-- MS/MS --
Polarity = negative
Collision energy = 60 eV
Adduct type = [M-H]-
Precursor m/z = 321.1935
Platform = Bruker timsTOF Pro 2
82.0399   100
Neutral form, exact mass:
322.2005
Which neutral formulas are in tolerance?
C16H26N4O3 (+0.9 ppm), C14H23FN8 (-6.8 ppm), C14H25F3N4O (+8.5 ppm); 18 CHNOPSFCl formulas within 10 ppm
Formula:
C16H26N4O3
Precursor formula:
C16H25N4O3-
Assigned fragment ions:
82.0399 C3H4N3-
Key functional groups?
amide; alcohol; methoxy; tertiary amine; pyrrolidine; pyrazole
Q: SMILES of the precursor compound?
COC1CC(CO)N(CC(=O)Nc2ccnn2C2CCCC2)C1
